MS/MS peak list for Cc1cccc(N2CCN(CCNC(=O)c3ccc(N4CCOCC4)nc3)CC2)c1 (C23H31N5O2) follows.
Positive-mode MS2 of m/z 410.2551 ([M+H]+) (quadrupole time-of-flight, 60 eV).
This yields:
{{78.0341, 2} (C5H4N+); {86.0604, 7} (C4H8NO+); {92.0500, 2} (C6H6N+); {119.0604, 3} (C7H7N2+); {136.0764, 9}; {191.0818, 100} (C10H11N2O2+); {234.1238, 21} (C12H16N3O2+)}
CCS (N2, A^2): 216.8
